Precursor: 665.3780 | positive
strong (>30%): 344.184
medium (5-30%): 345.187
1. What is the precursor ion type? [2M+Na]+
2. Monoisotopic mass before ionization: 321.1940
3. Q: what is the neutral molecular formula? C18H27NO4
4. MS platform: Bruker timsTOF Pro 2
5. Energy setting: 60 eV
6. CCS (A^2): 261.3
